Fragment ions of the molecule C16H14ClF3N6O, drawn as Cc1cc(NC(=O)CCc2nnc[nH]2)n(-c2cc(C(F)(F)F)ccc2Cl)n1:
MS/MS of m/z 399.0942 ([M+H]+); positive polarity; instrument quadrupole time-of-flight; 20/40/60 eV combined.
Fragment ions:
(276.0515, 999) (399.0947, 365) (124.0510, 313) (96.0561, 233) (200.0560, 154) (215.0186, 91) (180.0499, 31) (166.0293, 30) (208.0146, 26) (220.0685, 25) (199.0510, 24)
Ion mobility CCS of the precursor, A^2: 182.9
